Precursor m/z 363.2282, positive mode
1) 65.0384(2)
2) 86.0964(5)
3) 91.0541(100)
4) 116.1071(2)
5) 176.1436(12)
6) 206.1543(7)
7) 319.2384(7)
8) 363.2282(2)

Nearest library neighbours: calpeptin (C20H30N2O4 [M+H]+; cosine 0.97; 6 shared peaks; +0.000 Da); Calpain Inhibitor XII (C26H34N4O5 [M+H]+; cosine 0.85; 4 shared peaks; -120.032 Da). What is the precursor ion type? [M+H]+. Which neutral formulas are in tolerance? C20H30N2O4 (+1.0 ppm), C23H29F3 (-3.3 ppm), C19H35ClO4 (-4.0 ppm), C15H30F4N2O3 (+4.6 ppm), C21H31FN2S (+4.8 ppm); 16 CHNOPSFCl formulas within 5 ppm. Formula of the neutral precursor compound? C20H30N2O4. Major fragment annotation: 319.2384 C19H31N2O2+; 206.1543 C13H20NO+; 176.1436 C12H18N+; 91.0541 C7H7+; 86.0964 C5H12N+. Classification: Carboxylic acids and derivatives / Amino acids, peptides, and analogues. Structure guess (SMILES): CCC(C)C(NC(=O)OCc1ccccc1)C(=O)NC(C=O)CC(C)C. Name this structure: Z-Ile-Leu-aldehyde. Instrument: Orbitrap ID-X. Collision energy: stepped or merged NCE 15/20/60.
